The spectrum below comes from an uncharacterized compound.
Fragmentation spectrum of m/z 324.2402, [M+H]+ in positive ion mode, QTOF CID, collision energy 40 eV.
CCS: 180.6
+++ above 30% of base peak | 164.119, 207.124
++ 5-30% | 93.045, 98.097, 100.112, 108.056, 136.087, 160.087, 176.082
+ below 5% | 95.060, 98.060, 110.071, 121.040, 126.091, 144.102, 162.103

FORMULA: C16H29N5O2
NAME: 3-ethyl-3-(2-hydroxy-2-methylpropyl)-1-[1-(1-methyl-1H-pyrazol-4-yl)piperidin-3-yl]urea
SMILES: CC(C)(O)CN(CC)C(=O)NC1CCCN(c2cnn(C)c2)C1
